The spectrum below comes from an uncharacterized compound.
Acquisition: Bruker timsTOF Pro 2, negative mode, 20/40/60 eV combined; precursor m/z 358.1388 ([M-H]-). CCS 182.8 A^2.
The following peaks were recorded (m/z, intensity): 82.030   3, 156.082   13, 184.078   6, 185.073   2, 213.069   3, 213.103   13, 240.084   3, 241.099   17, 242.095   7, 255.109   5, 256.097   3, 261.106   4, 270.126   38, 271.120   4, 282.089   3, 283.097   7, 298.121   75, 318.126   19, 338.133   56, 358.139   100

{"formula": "C16H20F3N3O3", "smiles": "Cn1cc(NC(=O)C2C3CCC(CC3)C2C(F)(F)F)c(=O)n(C)c1=O"}
